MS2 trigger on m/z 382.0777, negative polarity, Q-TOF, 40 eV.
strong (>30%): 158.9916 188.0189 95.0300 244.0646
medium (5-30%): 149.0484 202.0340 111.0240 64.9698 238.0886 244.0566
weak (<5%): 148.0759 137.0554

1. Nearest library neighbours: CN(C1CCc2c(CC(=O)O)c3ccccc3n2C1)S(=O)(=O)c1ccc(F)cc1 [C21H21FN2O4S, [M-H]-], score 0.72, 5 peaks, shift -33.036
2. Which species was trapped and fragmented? [M-H]-
3. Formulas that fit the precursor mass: C17H18FNO6S (+2.8 ppm), C15H21ClF2NO4P (-3.9 ppm), C17H19ClFN3O2S (-5.4 ppm), C10H18F5N5OS2 (-6.0 ppm), C13H11F6N5O2 (+8.6 ppm); 154 CHNOPSFCl formulas within 10 ppm
4. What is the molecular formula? C17H18FNO6S
5. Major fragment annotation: 244.0646 C10H14NO4S-; 202.0340 C8H9FNO2S-; 188.0189 C7H7FNO2S-; 158.9916 C6H4FO2S-; 95.0300 C6H4F-
6. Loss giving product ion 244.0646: C7H3FO2
7. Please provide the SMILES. COc1ccc(CN(C)S(=O)(=O)c2ccc(F)c(C(=O)O)c2)cc1OC
8. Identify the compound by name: 5-{[(3,4-dimethoxyphenyl)methyl](methyl)sulfamoyl}-2-fluorobenzoic acid
